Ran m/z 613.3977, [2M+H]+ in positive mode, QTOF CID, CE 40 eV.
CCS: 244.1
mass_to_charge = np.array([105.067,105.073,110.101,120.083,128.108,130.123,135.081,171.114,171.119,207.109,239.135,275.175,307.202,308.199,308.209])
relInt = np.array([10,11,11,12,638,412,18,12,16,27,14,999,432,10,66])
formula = C17H26N2O3
fragments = 307.202 C17H27N2O3+; 275.175 C16H23N2O2+; 130.123 C7H16NO+; 128.108 C7H14NO+
smiles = CCC1(C)CN(C(=O)NCc2cccc(COC)c2)CCO1
